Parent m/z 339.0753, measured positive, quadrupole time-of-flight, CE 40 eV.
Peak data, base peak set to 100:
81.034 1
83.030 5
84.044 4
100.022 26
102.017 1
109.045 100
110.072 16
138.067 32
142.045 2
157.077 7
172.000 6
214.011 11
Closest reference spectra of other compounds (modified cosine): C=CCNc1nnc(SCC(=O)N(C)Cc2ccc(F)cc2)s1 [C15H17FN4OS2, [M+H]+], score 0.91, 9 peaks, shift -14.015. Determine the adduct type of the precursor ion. [M+H]+. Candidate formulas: C9H18F3N2O4PS (+1.0 ppm), C14H15FN4OS2 (+2.6 ppm), C12H19Cl2F3O3 (+5.0 ppm), C14H18ClF2O3P (+8.9 ppm); 109 CHNOPSFCl formulas within 10 ppm. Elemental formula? C14H15FN4OS2. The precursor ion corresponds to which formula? C14H16FN4OS2+. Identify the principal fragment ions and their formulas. 172.000 C5H6N3S2+; 109.045 C7H6F+. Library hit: 2-{[5-(cyclopropylamino)-1,3,4-thiadiazol-2-yl]sulfanyl}-N-[(4-fluorophenyl)methyl]acetamide. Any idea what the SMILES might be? O=C(CSc1nnc(NC2CC2)s1)NCc1ccc(F)cc1.
